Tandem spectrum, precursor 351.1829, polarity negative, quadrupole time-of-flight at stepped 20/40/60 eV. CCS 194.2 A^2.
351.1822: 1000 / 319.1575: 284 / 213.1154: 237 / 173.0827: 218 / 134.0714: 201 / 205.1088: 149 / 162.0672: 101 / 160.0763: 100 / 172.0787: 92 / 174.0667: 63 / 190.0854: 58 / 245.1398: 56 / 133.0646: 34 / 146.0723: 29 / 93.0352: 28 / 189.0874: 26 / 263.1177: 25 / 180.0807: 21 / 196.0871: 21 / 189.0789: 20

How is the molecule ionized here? [M-H]-. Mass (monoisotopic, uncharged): 352.1899. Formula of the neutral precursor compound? C20H24N4O2. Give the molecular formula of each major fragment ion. 319.1575 C19H19N4O-; 213.1154 C12H13N4-; 173.0827 C9H9N4-. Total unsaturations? 11. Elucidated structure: COC1CC(c2nc(C3CC3)n[nH]2)N(CC2=Cc3ccccc3OC2)C1.
